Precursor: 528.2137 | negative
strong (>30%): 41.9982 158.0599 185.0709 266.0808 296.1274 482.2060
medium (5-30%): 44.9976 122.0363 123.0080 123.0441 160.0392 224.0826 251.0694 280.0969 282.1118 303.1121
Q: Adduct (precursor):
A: [M+HCOO]-
Q: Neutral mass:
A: 483.2158
Q: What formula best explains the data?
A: C29H29N3O4
Q: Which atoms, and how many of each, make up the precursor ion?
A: C30H30N3O6-
Q: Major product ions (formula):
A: 280.0969 C17H14NO3-, 41.9982 CNO-
Q: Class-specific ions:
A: 41.9982 = cyanate
Q: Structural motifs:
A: amide; lactam; methoxy; benzene ring; indole
Q: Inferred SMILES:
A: COc1ccc(C2C(C(=O)NCCc3c[nH]c4ccccc34)c3ccccc3C(=O)N2C)cc1OC
Q: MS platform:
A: Orbitrap ID-X, MSn scans merged into one pseudo-MS2
Q: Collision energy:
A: stepped or merged NCE 15/20/40/60
